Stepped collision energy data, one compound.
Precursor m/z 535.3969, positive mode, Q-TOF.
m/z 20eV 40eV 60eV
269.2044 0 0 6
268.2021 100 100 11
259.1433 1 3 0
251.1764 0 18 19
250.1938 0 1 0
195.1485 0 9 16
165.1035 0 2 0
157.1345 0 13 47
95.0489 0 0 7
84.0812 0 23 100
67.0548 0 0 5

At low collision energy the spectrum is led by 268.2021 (C14H26N3O2+); at high energy, 84.0812 (C5H10N+) takes over.
1. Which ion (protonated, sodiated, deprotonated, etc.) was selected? [2M+H]+
2. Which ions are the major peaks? 268.2021 C14H26N3O2+; 251.1764 C14H23N2O2+; 157.1345 C8H17N2O+; 84.0812 C5H10N+
3. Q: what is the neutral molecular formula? C14H25N3O2
4. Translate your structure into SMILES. CCC(=O)N1CCCN(C(=O)C2(N)CCCC2)CC1
